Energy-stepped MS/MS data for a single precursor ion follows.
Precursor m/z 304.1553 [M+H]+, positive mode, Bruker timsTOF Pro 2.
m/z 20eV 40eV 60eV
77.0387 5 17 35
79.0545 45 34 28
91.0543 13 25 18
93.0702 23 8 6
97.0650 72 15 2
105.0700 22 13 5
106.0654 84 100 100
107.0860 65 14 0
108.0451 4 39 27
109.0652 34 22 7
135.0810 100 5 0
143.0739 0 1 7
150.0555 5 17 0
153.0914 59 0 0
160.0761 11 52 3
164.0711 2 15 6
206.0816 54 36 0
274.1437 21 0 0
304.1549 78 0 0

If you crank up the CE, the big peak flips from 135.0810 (C9H11O+) to 106.0654 (C7H8N+).
Q: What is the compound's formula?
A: C17H21NO4
Q: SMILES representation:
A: O=C(O)Cc1ccc(NC(=O)C2CC2C2CCOCC2)cc1
